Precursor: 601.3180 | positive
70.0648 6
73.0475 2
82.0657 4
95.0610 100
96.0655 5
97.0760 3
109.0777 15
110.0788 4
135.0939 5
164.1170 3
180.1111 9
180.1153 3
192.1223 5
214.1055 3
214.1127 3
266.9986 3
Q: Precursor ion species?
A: [2M+Na]+
Q: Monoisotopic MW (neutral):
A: 289.1651
Q: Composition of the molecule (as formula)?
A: C13H19N7O
Q: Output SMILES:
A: C1CC(c2noc(CC)n2)N(Cc2nnnn2C2CC2)C1
Q: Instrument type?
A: Bruker timsTOF Pro 2
Q: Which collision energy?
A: 60 eV
Q: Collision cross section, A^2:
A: 232.6
